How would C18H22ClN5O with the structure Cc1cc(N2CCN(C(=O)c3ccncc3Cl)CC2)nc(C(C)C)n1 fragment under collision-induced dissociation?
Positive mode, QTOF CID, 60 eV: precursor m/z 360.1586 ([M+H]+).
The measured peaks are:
mz <- c(83.061, 84.985, 109.077, 111.995, 121.077, 122.084, 135.091, 139.990, 150.103, 150.116, 162.103, 164.119, 178.135, 209.048, 344.128)
ab <- c(4, 9, 6, 48, 6, 4, 8, 100, 5, 4, 16, 9, 11, 28, 12)
ann <- c("C4H7N2+", NA, NA, "C5H3ClN+", "C7H9N2+", "C7H10N2+", "C8H11N2+", "C6H3ClNO+", "C8H12N3+", "C9H14N2+", "C9H12N3+", "C9H14N3+", "C10H16N3+", "C10H10ClN2O+", "C17H19ClN5O+")
